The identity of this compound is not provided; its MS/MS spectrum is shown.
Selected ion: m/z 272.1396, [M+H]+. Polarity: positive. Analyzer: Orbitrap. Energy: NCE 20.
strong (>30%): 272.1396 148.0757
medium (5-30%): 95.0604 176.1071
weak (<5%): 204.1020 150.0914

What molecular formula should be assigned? C15H17N3O2. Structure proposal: CC(C(=O)N1CCc2ccc(O)cc2C1)n1cccn1.
